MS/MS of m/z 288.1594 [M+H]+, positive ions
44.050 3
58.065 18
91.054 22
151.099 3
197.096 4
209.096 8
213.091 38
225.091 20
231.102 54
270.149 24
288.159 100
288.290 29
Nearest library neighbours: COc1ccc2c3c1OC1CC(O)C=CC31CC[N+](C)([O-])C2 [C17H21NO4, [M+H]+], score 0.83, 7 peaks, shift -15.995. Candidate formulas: C17H21NO3 (-0.1 ppm), C12H22ClN5O (+2.9 ppm), C11H22N5O2P (+3.5 ppm); 11 CHNOPSFCl formulas within 5 ppm. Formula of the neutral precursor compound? C17H21NO3. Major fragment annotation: 270.149 C17H20NO2+, 231.102 C14H15O3+, 213.091 C14H13O2+. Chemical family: Amaryllidaceae alkaloids / Galanthamine-type amaryllidaceae alkaloids. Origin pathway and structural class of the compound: Alkaloids / Tyrosine alkaloids. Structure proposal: C1=CC(O)CC2Oc3c(OC)ccc4c3C12CCN(C)C4. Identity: galanthamine. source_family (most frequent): Amaryllidaceae. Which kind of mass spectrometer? Orbitrap ID-X. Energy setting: NCE 20%.
